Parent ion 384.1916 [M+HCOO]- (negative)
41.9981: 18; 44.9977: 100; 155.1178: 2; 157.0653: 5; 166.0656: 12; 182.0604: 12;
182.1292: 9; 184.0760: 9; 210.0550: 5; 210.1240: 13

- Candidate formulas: C17H29ClF3N (-2.0 ppm), C18H24F3N3 (+3.4 ppm), C20H25N3O2 (-3.8 ppm), C11H27FN7O2P (-4.1 ppm); 16 CHNOPSFCl formulas within 5 ppm
- Formula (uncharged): C20H25N3O2
- Best-matching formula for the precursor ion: C21H26N3O4-
- Anyone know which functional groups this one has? amide; tertiary amine; benzene ring; piperidine
- Please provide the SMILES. C1CC(CNC(=O)CNC(=O)c2ccc3ccccc3c2)CCN1C
- Instrument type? Orbitrap ID-X
- Collision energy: 60% (normalized)
